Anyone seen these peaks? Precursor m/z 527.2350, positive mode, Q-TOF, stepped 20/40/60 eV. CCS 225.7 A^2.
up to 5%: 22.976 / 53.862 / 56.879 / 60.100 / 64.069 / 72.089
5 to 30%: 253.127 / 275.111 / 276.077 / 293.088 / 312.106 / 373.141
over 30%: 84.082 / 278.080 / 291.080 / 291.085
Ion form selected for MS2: [2M+Na]+
Which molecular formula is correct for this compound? C11H16N4O3
Assign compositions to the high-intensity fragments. 275.111 C11H16N4NaO3+, 84.082 C5H10N+
Proposed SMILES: COc1cncnc1NC(=O)NCC1CCCO1
